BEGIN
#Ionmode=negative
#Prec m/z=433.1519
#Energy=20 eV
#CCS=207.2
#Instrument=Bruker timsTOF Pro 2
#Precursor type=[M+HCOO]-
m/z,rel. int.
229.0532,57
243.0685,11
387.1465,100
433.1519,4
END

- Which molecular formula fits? C19H21FN4O4
- Substructures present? alcohol; benzene ring; pyrazole; pyrimidine; aryl fluoride
- Structure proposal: O=c1c2cnn(-c3ccc(F)cc3)c2ncn1CC(O)COC1CCOCC1
- What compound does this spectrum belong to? 1-(4-fluorophenyl)-5-[2-hydroxy-3-(oxan-4-yloxy)propyl]-1H,4H,5H-pyrazolo[3,4-d]pyrimidin-4-one
